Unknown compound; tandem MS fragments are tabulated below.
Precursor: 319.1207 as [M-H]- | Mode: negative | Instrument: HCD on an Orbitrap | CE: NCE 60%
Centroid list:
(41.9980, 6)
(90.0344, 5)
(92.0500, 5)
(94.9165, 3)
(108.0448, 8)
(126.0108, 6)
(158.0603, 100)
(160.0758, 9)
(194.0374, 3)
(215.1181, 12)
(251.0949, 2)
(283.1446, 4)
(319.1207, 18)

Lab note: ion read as [M-H]-, so M = 319.1207 + 1.0073 = 320.1280 Da.
Elemental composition C17H21ClN2O2 (-3.7 ppm, RDBE 8), picked from 27 formulas within 5 ppm.
What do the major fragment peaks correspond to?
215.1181 C13H15N2O-, loss of C4H5ClO
160.0758 C10H10NO-, loss of C7H10ClNO
158.0603 C10H8NO-, loss of C7H12ClNO
126.0108 C6H5ClN-, loss of C11H15NO2
92.0500 C6H6N-, loss of C11H14ClNO2
90.0344 C6H4N-, loss of C11H16ClNO2
41.9980 CNO-, loss of C16H20ClNO; cyanate
Here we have 2-chloro-N-cyclohexyl-5-[(cyclopropylcarbonyl)amino]benzamide, C17H21ClN2O2, whose SMILES is O=C(NC1CCCCC1)c1cc(NC(=O)C2CC2)ccc1Cl.
